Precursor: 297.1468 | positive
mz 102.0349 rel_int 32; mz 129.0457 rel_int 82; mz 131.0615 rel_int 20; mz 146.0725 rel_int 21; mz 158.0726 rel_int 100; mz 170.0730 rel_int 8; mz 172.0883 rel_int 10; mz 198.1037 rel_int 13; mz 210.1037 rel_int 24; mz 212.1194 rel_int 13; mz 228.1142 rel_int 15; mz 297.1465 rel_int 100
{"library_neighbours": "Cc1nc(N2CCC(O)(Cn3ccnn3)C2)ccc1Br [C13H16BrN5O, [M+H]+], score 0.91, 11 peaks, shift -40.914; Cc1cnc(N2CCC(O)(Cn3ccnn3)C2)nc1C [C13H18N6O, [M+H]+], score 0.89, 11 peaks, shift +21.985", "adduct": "[M+H]+", "formula": "C15H16N6O", "fragments": "210.1037 C13H12N3+; 158.0726 C9H8N3+; 146.0725 C8H8N3+; 131.0615 C8H7N2+; 129.0457 C8H5N2+", "groups": "alcohol; benzene ring; pyrrolidine", "smiles": "OC1(Cn2ccnn2)CCN(c2cnc3ccccc3n2)C1", "instrument": "Bruker timsTOF Pro 2", "collision_energy": "20/40/60 eV combined", "ccs": "166.2"}
